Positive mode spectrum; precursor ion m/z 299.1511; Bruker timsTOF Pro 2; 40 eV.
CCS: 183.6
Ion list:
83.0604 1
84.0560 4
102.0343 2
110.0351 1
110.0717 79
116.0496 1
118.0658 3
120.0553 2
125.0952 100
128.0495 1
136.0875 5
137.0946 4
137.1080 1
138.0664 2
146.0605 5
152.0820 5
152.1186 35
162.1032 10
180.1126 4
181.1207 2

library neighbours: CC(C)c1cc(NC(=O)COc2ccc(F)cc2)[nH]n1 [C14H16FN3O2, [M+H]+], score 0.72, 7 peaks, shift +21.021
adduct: [M+H]+
formula: C16H18N4O2
fragments: 162.1032 C9H12N3+; 152.1186 C8H14N3+; 110.0717 C5H8N3+
smiles: N(C(=O)C(C)Oc1ccc(C#N)cc1)c1cc(C(C)C)n[nH]1
